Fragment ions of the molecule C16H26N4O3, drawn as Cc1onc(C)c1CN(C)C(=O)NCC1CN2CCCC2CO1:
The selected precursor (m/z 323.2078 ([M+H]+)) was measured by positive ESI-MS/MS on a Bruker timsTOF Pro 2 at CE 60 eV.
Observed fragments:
68.0499(1.00) (C4H6N+),70.0651(0.07) (C4H8N+),83.0732(0.06) (C5H9N+),84.0810(0.26) (C5H10N+),96.0812(0.36) (C6H10N+),98.0968(0.26) (C6H12N+),108.0807(0.04) (C7H10N+),110.0605(0.25) (C6H8NO+),110.0962(0.09) (C7H12N+),114.0919(0.24) (C6H12NO+),122.0967(0.25) (C8H12N+),126.0927(0.06) (C7H12NO+),138.0923(0.31) (C8H12NO+),140.1071(0.38) (C8H14NO+),183.1128(0.44) (C9H15N2O2+)
